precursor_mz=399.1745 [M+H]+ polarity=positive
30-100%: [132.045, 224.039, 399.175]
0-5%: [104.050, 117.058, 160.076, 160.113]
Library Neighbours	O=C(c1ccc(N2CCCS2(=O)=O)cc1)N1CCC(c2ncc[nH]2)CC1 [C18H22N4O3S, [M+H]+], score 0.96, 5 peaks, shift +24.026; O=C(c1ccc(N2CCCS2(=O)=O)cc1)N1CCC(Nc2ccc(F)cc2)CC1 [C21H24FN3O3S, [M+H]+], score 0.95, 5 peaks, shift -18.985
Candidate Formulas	C22H26N2O3S (+2.0 ppm), C15H28F5O4P (+6.7 ppm), C18H28ClN4O2P (+8.5 ppm), C14H27FN4O6S (+9.3 ppm); 117 CHNOPSFCl formulas within 10 ppm
Formula	C22H26N2O3S
Fragments	224.039 C10H10NO3S+; 132.045 C8H6NO+; 104.050 C7H6N+
Smiles	CC(C)(C)C1CN(C(=O)c2ccc(N3CCCS3(=O)=O)cc2)c2ccccc21
Instrument	Bruker timsTOF Pro 2
Collision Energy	stepped 20/40/60 eV
Ccs	199.2
